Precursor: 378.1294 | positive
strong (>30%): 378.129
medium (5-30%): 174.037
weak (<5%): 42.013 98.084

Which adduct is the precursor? [M+H]+
Determine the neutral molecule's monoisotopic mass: 377.1232
Anyone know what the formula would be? C18H23N3O2S2
Key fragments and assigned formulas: 174.037 C10H8NS+
Functional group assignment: tertiary amine, sulfonamide, benzene ring, thiazole
What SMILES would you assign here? O=S(=O)(C1CC1)N1CCCN(Cc2csc(-c3ccccc3)n2)CC1
Chemical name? 1-(cyclopropanesulfonyl)-4-[(2-phenyl-1,3-thiazol-4-yl)methyl]-1,4-diazepane
Instrument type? Orbitrap ID-X
CE: NCE 20
